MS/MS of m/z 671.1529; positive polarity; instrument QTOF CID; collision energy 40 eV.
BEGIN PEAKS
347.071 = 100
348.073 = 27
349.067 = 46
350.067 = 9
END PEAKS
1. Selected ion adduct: [2M+Na]+
2. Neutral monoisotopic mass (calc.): 324.0812
3. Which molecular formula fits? C14H17ClN4OS
4. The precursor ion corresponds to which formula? C28H34Cl2N8NaO2S2+
5. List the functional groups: amide, thioether, benzene ring, aryl chloride
6. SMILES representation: Cc1cc(C)c(NC(=O)CSc2nnc(C)n2C)c(Cl)c1
